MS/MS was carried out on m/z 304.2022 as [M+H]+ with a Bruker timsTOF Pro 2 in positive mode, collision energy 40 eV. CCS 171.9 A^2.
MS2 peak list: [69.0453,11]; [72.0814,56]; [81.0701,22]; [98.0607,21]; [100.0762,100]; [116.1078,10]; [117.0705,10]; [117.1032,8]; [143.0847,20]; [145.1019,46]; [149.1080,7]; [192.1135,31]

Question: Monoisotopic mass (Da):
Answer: 303.1947
Question: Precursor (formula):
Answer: C17H26N3O2+
Question: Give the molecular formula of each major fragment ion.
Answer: 145.1019 C11H13+, 100.0762 C5H10NO+, 72.0814 C4H10N+
Question: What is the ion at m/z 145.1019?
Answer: C11H13+
Question: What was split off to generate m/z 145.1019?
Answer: C6H13N3O2
Question: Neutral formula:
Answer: C17H25N3O2
Question: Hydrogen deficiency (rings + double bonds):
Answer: 7
Question: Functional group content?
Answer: amide, urea, benzene ring
Question: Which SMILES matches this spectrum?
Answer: CC1(CNC(=O)NCC(C)(C)C(N)=O)Cc2ccccc2C1
